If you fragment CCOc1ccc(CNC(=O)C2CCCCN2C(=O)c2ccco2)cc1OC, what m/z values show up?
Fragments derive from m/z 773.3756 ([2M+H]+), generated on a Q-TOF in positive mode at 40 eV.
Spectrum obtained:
206.0825	100	C11H12NO3+
180.0898	2	C9H12N2O2+
179.0907	13
178.0866	20	C10H12NO2+
CCS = 262.5
